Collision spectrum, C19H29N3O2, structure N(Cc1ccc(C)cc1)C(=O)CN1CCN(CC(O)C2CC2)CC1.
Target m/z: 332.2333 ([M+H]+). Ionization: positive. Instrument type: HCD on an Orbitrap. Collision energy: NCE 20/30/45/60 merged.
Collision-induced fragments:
peak_mz | 70.0650 | 97.0759 | 105.0697 | 152.1307 | 165.1386 | 183.1492 | 314.2228 | 332.2331
INTENSITY | 12 | 32 | 23 | 15 | 36 | 23 | 26 | 100
ion | C4H8N+ | C5H9N2+ | C8H9+ | C9H16N2+ | C10H17N2+ | C10H19N2O+ | C19H28N3O+ | C19H30N3O2+
